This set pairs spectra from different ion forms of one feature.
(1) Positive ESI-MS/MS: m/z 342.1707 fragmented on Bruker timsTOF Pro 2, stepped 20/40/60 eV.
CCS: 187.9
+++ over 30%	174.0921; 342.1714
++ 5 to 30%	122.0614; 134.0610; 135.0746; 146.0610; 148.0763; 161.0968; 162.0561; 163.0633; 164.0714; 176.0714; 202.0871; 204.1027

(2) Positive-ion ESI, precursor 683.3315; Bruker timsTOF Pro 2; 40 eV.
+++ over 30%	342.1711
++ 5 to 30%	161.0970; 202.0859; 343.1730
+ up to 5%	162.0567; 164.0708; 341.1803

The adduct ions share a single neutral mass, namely 341.1634 from 342.1707 as [M+H]+; 341.1621 from 683.3315 as [2M+H]+.
{"formula": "C20H23NO4", "fragments": "from the [M+H]+ precursor, 202.0871 C12H12NO2+; 176.0714 C10H10NO2+; 174.0921 C11H12NO+; 164.0714 C9H10NO2+; 163.0633 C9H9NO2+", "smiles": "CCc1ccc(OCC(O)COc2ccc3c(c2)CCC(=O)N3)cc1"}
